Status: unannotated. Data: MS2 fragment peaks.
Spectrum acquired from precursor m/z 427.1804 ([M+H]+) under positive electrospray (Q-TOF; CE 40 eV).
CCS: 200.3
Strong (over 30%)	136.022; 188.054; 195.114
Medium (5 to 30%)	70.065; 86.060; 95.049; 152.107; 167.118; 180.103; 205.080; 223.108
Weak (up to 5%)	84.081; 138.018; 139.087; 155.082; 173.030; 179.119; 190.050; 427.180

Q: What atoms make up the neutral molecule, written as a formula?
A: C22H26N4O3S
Q: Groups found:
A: amide; imide; urea; benzene ring; pyrrolidine; thiazole
Q: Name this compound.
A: 3-{4-[2-(1,3-benzothiazol-2-yl)pyrrolidin-1-yl]-4-oxobutyl}-1,3-diazaspiro[4.4]nonane-2,4-dione
Q: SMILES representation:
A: O=C1NC2(CCCC2)C(=O)N1CCCC(=O)N1CCCC1c1nc2ccccc2s1
